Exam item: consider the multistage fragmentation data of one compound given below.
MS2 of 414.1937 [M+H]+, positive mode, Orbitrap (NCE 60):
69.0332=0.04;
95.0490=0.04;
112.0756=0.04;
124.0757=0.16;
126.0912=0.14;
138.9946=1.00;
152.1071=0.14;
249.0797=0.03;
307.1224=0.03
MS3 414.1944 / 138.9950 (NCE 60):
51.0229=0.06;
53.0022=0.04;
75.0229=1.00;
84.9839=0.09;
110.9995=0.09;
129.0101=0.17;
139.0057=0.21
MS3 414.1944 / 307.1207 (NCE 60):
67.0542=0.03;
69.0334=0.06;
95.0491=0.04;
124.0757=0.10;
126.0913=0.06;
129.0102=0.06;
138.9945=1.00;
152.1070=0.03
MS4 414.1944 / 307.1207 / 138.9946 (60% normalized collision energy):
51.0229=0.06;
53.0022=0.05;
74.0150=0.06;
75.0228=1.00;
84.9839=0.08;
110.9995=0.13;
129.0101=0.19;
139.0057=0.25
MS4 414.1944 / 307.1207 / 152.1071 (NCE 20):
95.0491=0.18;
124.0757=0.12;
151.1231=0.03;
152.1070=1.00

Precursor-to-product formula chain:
C23H29ClN3O2+, minus C16H25N3O gives C7H4ClO+
C23H29ClN3O2+, minus C7H9N gives C16H20ClN2O2+, minus C9H16N2O gives C7H4ClO+
C23H29ClN3O2+, minus C7H9N gives C16H20ClN2O2+, minus C7H6ClNO gives C9H14NO+
- Deduce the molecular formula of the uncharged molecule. C23H28ClN3O2
- Which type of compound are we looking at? Benzenoids > Benzene and substituted derivatives > Benzoyl derivatives
- Which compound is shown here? 1-(3-chlorobenzoyl)-N-{3-[methyl(phenyl)amino]propyl}piperidine-3-carboxamide
- Top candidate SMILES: c1(N(C)CCCNC(=O)C2CCCN(C(=O)c3cccc(Cl)c3)C2)ccccc1
